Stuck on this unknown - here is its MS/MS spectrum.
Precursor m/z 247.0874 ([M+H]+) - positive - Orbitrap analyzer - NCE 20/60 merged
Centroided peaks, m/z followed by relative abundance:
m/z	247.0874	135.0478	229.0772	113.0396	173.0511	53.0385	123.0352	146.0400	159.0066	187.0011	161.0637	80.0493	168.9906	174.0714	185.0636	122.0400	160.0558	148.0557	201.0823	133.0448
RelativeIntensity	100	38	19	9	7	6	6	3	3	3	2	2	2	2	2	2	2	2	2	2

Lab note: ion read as [M+H]+, so M = 247.0874 - 1.0073 = 246.0801 Da.
Against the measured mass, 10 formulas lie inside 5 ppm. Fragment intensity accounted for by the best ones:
C13H11FN2O2 -1.4 ppm, 93%
C8H12ClFN6 +2.1 ppm, 48%
C5H13ClF2N6O -2.5 ppm, 31%
C6H8F2N8O +4.9 ppm, 73%
For C13H11FN2O2, m/z 229.0772 corresponds to C13H10FN2O+; C6H8F2N8O offers no such fragment.
C13H11FN2O2 accounts for the largest share of fragment intensity and is selected (-1.4 ppm, RDBE 9).
Fragment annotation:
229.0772 C13H10FN2O+, loss of water (H2O)
173.0511 C10H6FN2+, loss of C3H6O2 (methyl acetate or propionic acid)
Hence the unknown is O=C(O)c1nn(-c2cccc(F)c2)c2c1CCC2, corresponding to C13H11FN2O2.
